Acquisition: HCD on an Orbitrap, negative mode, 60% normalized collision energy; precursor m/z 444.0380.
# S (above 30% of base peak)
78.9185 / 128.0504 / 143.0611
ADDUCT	[M-H]-
FORMULA	C20H20BrN3O2S
FRAGMENTS	128.0504 C9H6N-; 78.9185 Br-
DIAGNOSTIC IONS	78.9185 = bromide
RDBE	12
CLASS	Organoheterocyclic compounds > Isoquinolines and derivatives
SMILES	O=S(=O)(NCCNCC=Cc1ccc(Br)cc1)c1cccc2cnccc12
NAME	h-89
